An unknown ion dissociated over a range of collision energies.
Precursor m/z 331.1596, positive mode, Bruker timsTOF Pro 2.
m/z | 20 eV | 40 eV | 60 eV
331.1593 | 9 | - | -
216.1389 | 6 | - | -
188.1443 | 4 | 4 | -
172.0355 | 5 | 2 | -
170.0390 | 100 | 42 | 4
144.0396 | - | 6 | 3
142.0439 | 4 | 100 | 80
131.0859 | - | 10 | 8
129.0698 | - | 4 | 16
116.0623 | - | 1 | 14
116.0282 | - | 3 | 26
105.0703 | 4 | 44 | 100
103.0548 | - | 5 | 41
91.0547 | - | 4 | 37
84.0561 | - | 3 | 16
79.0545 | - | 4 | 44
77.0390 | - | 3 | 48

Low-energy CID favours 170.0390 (C6H8N3OS+), whereas high-energy CID favours 105.0703 (C8H9+).
{"adduct": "[M+H]+", "fragments": "170.0390 C6H8N3OS+; 142.0439 C5H8N3S+; 116.0623 C9H8+; 116.0282 C3H6N3S+; 105.0703 C8H9+; 103.0548 C8H7+; 91.0547 C7H7+; 84.0561 C3H6N3+", "formula": "C17H22N4OS", "smiles": "C=CCN(CCc1ccccc1)C(=O)C(C)Sc1nncn1C", "name": "2-[(4-methyl-4H-1,2,4-triazol-3-yl)sulfanyl]-N-(2-phenylethyl)-N-(prop-2-en-1-yl)propanamide"}
